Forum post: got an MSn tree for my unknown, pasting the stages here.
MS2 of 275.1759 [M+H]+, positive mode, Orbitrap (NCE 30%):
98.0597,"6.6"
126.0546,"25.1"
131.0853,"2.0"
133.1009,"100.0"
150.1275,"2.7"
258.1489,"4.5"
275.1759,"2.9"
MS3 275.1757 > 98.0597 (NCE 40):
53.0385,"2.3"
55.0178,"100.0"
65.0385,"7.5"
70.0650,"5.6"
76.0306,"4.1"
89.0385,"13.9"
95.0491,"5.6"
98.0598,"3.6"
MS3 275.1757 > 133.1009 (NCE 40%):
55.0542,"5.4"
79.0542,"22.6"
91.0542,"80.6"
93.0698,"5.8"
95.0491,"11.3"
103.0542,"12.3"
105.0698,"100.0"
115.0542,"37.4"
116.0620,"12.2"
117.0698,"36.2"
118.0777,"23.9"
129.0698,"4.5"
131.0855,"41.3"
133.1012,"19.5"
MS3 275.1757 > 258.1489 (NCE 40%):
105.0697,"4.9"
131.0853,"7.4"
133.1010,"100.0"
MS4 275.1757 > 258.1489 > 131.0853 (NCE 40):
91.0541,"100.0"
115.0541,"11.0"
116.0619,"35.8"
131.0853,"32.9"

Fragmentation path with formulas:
C16H23N2O2+ -(C11H15NO)-> C5H8NO+
C16H23N2O2+ -(C6H10N2O2)-> C10H13+
C16H23N2O2+ -(H3N)-> C16H20NO2+ -(C6H9NO2)-> C10H11+
Q: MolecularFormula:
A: C16H22N2O2
Q: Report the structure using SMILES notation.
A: Cc1cccc(C)c1CCNC(=O)C1CCNC(=O)C1
